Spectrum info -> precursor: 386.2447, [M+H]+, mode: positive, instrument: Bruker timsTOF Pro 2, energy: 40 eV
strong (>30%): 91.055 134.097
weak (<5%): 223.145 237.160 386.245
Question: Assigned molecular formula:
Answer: C22H31N3O3
Question: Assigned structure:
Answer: CC(=O)N1CC2(CCN(C(=O)CN(C)Cc3ccccc3)CC2)C2COCC21
